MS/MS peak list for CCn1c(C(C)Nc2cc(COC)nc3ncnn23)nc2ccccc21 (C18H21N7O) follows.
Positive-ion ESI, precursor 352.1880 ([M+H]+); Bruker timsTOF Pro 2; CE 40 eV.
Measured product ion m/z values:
145.0771:30 148.0628:3 158.0850:6 173.1085:100 180.0890:3
CCS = 189.2
